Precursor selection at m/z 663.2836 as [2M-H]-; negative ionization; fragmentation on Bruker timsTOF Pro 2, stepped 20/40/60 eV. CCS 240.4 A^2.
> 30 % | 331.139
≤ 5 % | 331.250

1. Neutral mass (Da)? 332.1460
2. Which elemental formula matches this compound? C14H19F3N4O2
3. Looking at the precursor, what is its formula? C28H37F6N8O4-
